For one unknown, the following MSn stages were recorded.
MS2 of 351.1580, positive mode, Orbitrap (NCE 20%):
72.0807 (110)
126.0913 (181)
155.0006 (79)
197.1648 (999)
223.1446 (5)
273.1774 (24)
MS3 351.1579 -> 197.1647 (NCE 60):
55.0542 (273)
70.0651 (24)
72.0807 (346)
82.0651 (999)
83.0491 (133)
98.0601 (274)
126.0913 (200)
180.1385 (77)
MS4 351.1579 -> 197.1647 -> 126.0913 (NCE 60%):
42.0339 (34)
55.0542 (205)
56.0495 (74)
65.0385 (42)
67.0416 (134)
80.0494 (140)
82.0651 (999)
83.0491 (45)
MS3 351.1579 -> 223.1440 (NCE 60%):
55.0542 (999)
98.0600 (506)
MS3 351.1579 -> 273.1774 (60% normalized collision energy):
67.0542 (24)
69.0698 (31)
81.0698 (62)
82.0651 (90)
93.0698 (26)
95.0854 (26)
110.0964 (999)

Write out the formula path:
C17H24ClN4O2+ -(C6H3ClN2O)-> C11H21N2O+ -(C4H9N)-> C7H12NO+
C17H24ClN4O2+ -(C5H5ClN2)-> C12H19N2O2+
Adduct: [M+H]+
Formula: C17H23ClN4O2
Smiles: O=C(CC1CCN(C(=O)Nc2cc(Cl)ccn2)CC1)N1CCCC1
